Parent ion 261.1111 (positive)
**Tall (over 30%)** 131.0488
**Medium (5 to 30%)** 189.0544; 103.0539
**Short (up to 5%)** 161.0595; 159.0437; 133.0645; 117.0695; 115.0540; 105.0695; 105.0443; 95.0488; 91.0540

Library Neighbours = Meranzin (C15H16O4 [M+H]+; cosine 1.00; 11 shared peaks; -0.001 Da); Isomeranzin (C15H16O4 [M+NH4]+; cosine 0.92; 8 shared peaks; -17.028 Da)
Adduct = [M+H-H2O]+
Neutral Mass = 278.1154
Candidate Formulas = C16H19FOS (+1.2 ppm), C13H20F2O2S (-2.9 ppm), C15H18O5 (-3.7 ppm); 10 CHNOPSFCl formulas within 5 ppm
Formula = C15H18O5
Fragments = 189.0544 C11H9O3+, 131.0488 C9H7O+, 103.0539 C8H7+
Np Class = Shikimates and Phenylpropanoids > Coumarins
Groups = alcohol, methoxy, benzene ring
Name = Meranzin
Smiles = C(O)(Cc1c(OC)ccc2ccc(=O)oc12)C(C)(C)O
Reported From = Murraya paniculata, Phebalium tuberculosum, Murraya gleniei and 5 more
Instrument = Orbitrap ID-X
Collision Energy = 60% (normalized)
